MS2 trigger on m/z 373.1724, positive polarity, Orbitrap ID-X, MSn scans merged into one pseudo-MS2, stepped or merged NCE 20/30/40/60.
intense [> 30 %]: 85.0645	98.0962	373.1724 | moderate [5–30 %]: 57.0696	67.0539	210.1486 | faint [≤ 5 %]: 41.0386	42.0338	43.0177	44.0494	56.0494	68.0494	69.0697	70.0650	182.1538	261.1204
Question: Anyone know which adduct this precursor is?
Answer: [M+H]+
Question: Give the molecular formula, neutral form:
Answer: C18H23F3N2O3
Question: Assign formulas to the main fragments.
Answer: 210.1486 C12H20NO2+, 98.0962 C6H12N+, 85.0645 C5H9O+, 69.0697 C5H9+, 67.0539 C5H7+, 57.0696 C4H9+, 43.0177 C2H3O+, 41.0386 C3H5+
Question: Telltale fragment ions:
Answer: 57.0696 = butyl cation
Question: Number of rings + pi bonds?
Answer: 7
Question: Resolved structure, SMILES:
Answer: O=C(C1CCCCO1)N1CCC(COc2cccc(C(F)(F)F)n2)CC1
